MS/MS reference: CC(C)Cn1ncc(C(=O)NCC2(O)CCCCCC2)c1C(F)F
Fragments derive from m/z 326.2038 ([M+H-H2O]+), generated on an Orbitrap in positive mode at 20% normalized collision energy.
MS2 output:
30-100%	326.2039 [C17H26F2N3O+]; 201.0835 [C9H11F2N2O+]
5-30%	306.1979 [C17H25FN3O+]; 218.1101 [C9H14F2N3O+]; 198.1038 [C9H13FN3O+]; 109.1012 [C8H13+]
0-5%	210.1040 [C10H13FN3O+]; 145.0211 [C5H3F2N2O+]
